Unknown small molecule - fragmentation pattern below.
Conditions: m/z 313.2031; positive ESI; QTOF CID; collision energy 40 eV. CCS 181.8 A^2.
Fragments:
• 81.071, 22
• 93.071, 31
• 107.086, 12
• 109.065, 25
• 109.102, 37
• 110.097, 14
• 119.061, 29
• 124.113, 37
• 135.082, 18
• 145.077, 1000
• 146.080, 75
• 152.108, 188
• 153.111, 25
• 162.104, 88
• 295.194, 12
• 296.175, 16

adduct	[M+H]+
formula	C18H24N4O
smiles	Cc1cccc2nc(CNC(=O)CC3CC4CCC(C3)N4)cn12
name	2-{8-azabicyclo[3.2.1]octan-3-yl}-N-({5-methylimidazo[1,2-a]pyridin-2-yl}methyl)acetamide
